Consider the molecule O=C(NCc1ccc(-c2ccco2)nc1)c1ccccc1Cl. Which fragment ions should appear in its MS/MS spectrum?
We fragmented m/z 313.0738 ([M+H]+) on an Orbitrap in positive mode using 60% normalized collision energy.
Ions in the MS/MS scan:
103.054 5
130.065 27 C9H8N+
131.049 7
131.073 4 C9H9N+
138.994 100 C7H4ClO+
145.076 3 C9H9N2+
158.060 42 C10H8NO+
159.068 4
